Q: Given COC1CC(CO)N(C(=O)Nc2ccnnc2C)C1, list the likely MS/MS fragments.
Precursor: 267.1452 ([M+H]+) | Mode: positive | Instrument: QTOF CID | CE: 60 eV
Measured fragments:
ABUNDANT, over 30%: 110.0717 [C5H8N3+], 136.0510 [C6H6N3O+]
LESS ABUNDANT, 5 to 30%: 67.0421 [C4H5N+], 80.0500 [C5H6N+], 81.0463 [C4H5N2+], 82.0656 [C5H8N+], 108.0562 [C5H6N3+]
LOW ABUNDANCE, up to 5%: 67.0297 [C3H3N2+], 82.0293 [C4H4NO+], 83.0612 [C4H7N2+], 93.0449 [C5H5N2+], 100.0401 [C4H6NO2+], 126.0549 [C6H8NO2+]
CCS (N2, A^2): 161.1
